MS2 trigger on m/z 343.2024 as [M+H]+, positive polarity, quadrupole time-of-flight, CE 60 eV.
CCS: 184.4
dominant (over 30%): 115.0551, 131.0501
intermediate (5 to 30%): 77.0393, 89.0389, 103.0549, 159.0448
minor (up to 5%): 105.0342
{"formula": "C20H26N2O3", "smiles": "CCC1CN(C(=O)C2=Cc3ccccc3OC2)CC1N1CCOCC1", "name": "4-[1-(2H-chromene-3-carbonyl)-4-ethylpyrrolidin-3-yl]morpholine"}
